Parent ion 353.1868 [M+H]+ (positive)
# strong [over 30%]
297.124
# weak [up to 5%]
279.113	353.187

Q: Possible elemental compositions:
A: C13H26ClFN6O2 (+1.5 ppm), C21H24N2O3 (+2.4 ppm), C19H26F2N2S (+3.0 ppm); 48 CHNOPSFCl formulas within 10 ppm
Q: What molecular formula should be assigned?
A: C21H24N2O3
Q: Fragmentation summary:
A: 297.124 C17H17N2O3+
Q: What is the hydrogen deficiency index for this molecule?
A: 11
Q: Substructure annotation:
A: ester, amide, benzene ring, pyridine
Q: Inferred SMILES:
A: Cc1ccc(C(=O)N2CCCc3cc(C(=O)OC(C)(C)C)ccc32)cn1
Q: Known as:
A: tert-butyl 1-(6-methylpyridine-3-carbonyl)-1,2,3,4-tetrahydroquinoline-6-carboxylate
Q: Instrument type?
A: Bruker timsTOF Pro 2
Q: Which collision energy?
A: 20 eV
Q: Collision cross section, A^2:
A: 197.3
